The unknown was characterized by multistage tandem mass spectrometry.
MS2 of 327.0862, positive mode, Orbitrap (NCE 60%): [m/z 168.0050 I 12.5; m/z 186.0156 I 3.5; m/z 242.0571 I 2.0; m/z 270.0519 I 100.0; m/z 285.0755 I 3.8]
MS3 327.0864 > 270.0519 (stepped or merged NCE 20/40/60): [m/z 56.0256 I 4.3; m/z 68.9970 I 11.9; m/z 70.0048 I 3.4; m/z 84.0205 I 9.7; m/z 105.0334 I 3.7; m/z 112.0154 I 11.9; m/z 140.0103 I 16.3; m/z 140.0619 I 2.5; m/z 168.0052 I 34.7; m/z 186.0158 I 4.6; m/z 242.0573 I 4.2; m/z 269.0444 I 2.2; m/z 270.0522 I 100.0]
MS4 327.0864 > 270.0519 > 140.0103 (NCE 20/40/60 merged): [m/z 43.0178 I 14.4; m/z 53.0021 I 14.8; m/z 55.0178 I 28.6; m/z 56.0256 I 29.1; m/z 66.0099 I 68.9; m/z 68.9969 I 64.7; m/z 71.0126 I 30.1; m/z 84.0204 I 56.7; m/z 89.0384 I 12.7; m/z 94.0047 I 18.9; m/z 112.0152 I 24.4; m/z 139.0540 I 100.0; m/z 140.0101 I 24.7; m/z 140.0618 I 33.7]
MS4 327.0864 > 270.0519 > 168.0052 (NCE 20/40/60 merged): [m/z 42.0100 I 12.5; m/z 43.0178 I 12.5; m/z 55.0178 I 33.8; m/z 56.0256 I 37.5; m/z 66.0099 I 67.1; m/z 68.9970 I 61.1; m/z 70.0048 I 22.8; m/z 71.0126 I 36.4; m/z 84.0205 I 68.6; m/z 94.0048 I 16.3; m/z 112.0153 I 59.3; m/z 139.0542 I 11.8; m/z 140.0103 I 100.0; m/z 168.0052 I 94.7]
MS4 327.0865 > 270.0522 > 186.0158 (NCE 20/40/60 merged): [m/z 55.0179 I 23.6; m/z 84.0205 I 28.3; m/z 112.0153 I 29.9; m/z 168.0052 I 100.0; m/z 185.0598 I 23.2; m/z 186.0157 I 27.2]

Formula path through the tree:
C18H15O6+ -(C3H5O)-> C15H10O5+
Which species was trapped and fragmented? [M+H]+
So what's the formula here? C18H14O6
Proposed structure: COc1c(OC(C)=O)cc(O)c2c(=O)cc(-c3ccccc3)oc12
